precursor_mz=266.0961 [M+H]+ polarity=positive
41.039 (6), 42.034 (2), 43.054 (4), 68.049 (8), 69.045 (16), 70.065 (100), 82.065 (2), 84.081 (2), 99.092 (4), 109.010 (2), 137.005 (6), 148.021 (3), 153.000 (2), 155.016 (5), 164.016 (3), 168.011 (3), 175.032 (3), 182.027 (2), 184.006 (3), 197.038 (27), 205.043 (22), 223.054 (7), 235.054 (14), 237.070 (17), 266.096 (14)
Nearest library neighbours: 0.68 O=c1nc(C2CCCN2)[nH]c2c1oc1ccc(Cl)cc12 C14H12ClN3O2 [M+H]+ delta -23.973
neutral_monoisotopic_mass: 265.0885
Candidate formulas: C12H15N3O2S (+1.2 ppm), C11H17ClFNO3 (+2.7 ppm), C9H16FN3O3S (-3.1 ppm), C7H16ClN7S (+4.5 ppm), C9H13F6NO (-4.9 ppm); 11 CHNOPSFCl formulas within 5 ppm
Anyone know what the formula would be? C12H15N3O2S
Q: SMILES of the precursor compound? CN(C1=NS(=O)(=O)c2ccccc21)C1CCNC1
MS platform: Orbitrap ID-X
Which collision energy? 45% (normalized)
